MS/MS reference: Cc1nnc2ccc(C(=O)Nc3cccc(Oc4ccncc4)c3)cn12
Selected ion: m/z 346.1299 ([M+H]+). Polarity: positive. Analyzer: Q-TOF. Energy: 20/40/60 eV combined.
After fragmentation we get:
346.129, 1000 "C19H16N5O2+"
251.082, 124
213.066, 115 "C12H9N2O2+"
223.087, 85
132.056, 81 "C7H6N3+"
96.045, 59 "C5H6NO+"
134.071, 58 "C7H8N3+"
121.040, 57
184.063, 51
160.051, 51 "C8H6N3O+"
185.070, 48 "C11H9N2O+"
186.079, 39
